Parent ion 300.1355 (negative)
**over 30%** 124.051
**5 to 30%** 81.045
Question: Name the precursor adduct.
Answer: [M-H]-
Question: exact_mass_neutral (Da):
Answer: 301.1426
Question: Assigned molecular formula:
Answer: C16H19N3O3
Question: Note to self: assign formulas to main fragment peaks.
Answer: 124.051 C5H6N3O-, 81.045 C4H5N2-
Question: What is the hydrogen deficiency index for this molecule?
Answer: 9
Question: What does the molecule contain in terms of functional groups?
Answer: carboxylic acid, amide, benzene ring, pyrazole
Question: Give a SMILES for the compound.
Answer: c1nn(C)cc1C(=O)NCC(CC)(C(=O)O)c1ccccc1
Question: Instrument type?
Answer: Bruker timsTOF Pro 2
Question: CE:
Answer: 40 eV
Question: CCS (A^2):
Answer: 245.3
